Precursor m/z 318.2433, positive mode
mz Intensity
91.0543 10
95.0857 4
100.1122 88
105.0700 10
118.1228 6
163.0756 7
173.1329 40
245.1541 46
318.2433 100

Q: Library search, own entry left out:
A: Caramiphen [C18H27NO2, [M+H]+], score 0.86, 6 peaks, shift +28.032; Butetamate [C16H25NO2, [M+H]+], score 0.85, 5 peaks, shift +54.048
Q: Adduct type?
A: [M+H]+
Q: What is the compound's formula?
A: C20H31NO2
Q: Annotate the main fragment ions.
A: 245.1541 C16H21O2+; 173.1329 C13H17+; 105.0700 C8H9+; 100.1122 C6H14N+; 91.0543 C7H7+
Q: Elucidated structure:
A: C1CCCC(C(C(=O)OCCN(CC)CC)c2ccccc2)C1
Q: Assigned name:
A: drofenine
Q: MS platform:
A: Orbitrap ID-X
Q: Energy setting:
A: 20% (normalized)
